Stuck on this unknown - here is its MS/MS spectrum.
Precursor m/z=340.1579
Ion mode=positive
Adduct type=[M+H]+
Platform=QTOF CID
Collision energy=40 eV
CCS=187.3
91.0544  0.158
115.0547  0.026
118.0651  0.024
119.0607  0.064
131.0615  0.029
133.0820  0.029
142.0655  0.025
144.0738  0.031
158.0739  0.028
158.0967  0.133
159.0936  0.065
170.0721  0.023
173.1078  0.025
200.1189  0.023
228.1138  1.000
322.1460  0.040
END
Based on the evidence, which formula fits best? C18H18FN5O
What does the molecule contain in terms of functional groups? amide, benzene ring, pyridine, aryl fluoride
Canonical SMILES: Cc1nc(C(=O)Nc2ccc(F)nc2)nn1-c1ccccc1C(C)C
